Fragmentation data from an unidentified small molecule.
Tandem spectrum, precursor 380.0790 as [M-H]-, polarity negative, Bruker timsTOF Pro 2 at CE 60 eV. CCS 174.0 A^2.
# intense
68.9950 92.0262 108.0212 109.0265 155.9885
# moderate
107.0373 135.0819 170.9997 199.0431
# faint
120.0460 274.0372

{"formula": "C15H18F3NO5S", "smiles": "CC(C)Oc1ccc(S(=O)(=O)N2CCC(C(=O)O)(C(F)(F)F)C2)cc1"}
